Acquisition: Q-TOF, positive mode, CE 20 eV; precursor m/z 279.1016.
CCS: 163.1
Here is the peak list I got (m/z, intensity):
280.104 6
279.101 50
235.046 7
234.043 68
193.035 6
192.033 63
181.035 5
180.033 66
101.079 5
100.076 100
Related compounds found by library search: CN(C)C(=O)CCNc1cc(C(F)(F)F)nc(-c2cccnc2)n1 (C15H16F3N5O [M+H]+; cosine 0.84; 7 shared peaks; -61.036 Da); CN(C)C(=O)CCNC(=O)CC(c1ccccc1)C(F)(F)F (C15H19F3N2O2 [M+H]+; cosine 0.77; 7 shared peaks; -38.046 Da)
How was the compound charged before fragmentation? [M+H]+
Neutral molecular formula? C13H15ClN4O
Key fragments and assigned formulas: 234.043 C11H9ClN3O+; 192.033 C9H7ClN3+; 180.033 C8H7ClN3+; 100.076 C5H10NO+
How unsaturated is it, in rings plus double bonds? 8
Identify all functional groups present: amide; benzene ring; aryl chloride
Propose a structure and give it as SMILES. CN(C)C(=O)CCNc1cnc2cc(Cl)ccc2n1
